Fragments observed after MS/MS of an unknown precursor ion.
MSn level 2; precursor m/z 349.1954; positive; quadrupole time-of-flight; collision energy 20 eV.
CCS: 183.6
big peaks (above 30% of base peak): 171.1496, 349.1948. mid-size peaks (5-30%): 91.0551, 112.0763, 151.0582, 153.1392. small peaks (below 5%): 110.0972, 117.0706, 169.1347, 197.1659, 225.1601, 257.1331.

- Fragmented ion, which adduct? [M+H]+
- Monoisotopic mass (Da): 348.1871
- The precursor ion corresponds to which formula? C19H29N2O2S+
- MS2 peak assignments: 171.1496 C9H19N2O+; 153.1392 C9H17N2+; 151.0582 C9H11S+; 112.0763 C6H10NO+; 91.0551 C7H7+
- m/z 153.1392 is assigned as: C9H17N2+
- The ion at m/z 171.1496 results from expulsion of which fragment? C10H10OS
- Provide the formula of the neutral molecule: C19H28N2O2S
- Give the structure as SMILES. CCCNC(=O)C1CCN(C(=O)C(C)SCc2ccccc2)CC1
